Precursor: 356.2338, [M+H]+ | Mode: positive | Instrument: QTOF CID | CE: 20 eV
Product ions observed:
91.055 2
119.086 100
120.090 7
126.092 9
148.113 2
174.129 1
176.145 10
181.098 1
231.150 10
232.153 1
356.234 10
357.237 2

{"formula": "C21H29N3O2", "smiles": "CCc1ccc(CN(C(=O)NCc2c(CC)noc2CC)C2CC2)cc1"}
